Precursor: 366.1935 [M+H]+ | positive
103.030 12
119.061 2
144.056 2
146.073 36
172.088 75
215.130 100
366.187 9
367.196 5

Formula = C20H23N5O2
Fragments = 215.130 C12H15N4+, 172.088 C10H10N3+, 146.073 C8H8N3+
Smiles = COc1ccccc1NC(=O)C(C)N1CCN(c2cc(C#N)ccn2)CC1
Instrument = Bruker timsTOF Pro 2
Collision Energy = 20/40/60 eV combined
Ccs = 200.2
